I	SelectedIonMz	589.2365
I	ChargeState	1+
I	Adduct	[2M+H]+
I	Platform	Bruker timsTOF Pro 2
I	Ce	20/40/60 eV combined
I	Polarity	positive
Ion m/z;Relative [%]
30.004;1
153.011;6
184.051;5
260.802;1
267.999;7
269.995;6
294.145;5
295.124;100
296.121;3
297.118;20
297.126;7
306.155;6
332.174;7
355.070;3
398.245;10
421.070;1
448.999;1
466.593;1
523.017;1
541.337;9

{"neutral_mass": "294.1135", "formula": "C15H19ClN2O2", "fragments": "153.011 C8H6ClO+", "groups": "amide, lactam, benzene ring, aryl chloride", "smiles": "Cc1ccc(C(=O)N(C)C2CCCCNC2=O)c(Cl)c1", "name": "2-chloro-N,4-dimethyl-N-(2-oxoazepan-3-yl)benzamide"}
